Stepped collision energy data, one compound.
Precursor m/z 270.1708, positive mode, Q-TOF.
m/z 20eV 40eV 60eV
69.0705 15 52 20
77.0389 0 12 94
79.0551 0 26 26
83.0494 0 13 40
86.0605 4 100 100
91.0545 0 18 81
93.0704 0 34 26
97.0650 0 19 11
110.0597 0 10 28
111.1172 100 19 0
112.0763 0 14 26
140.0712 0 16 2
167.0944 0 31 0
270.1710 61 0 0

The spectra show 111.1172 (C8H15+) as the strongest signal at low energy, with 86.0605 (C4H8NO+) taking its place at high energy.
Ion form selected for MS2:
[M+H]+
Empirical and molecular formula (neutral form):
C14H23NO4
Structure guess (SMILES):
CC(C)CC1(C(=O)N2CCOC(C(=O)O)C2)CCC1
